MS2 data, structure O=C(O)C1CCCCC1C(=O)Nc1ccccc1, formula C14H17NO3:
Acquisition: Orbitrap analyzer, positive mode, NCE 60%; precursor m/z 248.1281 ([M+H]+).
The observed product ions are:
[(53.0384, 55); (55.0540, 218); (77.0382, 198); (79.0539, 138); (81.0695, 1000); (83.0852, 57); (92.0492, 988); (94.0648, 449); (95.0488, 537); (109.0645, 48); (120.0441, 554)]
